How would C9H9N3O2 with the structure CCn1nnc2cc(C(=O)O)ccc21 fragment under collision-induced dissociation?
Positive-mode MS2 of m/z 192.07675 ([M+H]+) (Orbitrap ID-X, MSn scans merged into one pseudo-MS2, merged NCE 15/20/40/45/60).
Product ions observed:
{m/z=53.03848 height=114, m/z=63.02280 height=65, m/z=65.03837 height=111, m/z=80.04925 height=176, m/z=81.03335 height=35, m/z=90.03363 height=45, m/z=108.04425 height=114, m/z=118.03980 height=26, m/z=164.04536 height=851, m/z=192.07664 height=999}
